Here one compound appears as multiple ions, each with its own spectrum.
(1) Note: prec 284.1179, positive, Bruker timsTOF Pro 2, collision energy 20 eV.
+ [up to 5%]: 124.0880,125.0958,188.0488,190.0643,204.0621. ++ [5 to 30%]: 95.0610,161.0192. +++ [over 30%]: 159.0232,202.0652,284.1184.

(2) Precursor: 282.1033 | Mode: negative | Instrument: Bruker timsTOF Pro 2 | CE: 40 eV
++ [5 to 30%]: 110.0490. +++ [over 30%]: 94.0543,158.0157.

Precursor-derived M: 283.1106 from 284.1179 as [M+H]+; 283.1106 from 282.1033 as [M-H]-.
1. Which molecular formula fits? C11H17N5O2S
2. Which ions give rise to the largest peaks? from the [M-H]- precursor, 94.0543 C5H6N2-
3. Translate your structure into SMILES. Cc1n[nH]c(C)c1S(=O)(=O)N(C)Cc1cnn(C)c1
